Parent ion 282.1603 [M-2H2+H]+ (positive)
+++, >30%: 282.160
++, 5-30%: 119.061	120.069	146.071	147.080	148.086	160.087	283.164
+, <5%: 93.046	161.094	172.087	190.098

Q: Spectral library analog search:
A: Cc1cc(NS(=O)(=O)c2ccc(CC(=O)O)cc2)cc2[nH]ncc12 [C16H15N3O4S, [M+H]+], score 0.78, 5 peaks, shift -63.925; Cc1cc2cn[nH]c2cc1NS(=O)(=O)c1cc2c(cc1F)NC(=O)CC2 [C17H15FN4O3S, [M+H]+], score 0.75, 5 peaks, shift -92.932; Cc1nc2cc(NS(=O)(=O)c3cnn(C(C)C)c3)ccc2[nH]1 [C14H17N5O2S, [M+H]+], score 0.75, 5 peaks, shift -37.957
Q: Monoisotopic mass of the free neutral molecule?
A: 285.1841
Q: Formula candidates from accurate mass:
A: C9H25ClFN7 (-0.3 ppm), C17H23N3O (+0.7 ppm), C14H24FN3O2 (-3.3 ppm), C7H24FN9S (-5.7 ppm), C10H20FN9 (+6.1 ppm); 10 CHNOPSFCl formulas within 10 ppm
Q: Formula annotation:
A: C17H23N3O
Q: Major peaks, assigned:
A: 160.087 C9H10N3+, 147.080 C10H11O+, 146.071 C8H8N3+, 120.069 C7H8N2+, 119.061 C7H7N2+
Q: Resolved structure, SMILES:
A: Cn1ccnc1C1CCN(CC(O)Cc2ccccc2)C1
Q: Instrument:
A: Bruker timsTOF Pro 2
Q: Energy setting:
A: 20/40/60 eV combined
Q: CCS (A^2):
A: 238.2
